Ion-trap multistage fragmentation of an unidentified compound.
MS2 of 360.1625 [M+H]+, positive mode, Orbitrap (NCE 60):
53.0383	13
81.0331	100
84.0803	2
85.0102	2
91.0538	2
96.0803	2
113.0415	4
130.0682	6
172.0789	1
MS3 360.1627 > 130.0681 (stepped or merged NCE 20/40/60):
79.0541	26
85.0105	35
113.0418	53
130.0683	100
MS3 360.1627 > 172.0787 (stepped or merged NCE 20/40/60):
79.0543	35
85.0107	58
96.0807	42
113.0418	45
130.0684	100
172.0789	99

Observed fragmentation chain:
C20H26NO3S+ -(C14H14O3)-> C6H12NS+
C20H26NO3S+ -(C12H12O2)-> C8H14NOS+
Question: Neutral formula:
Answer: C20H25NO3S
Question: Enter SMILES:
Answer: Cc1ccccc1OCC(=O)N1CCC(CSCc2ccco2)CC1
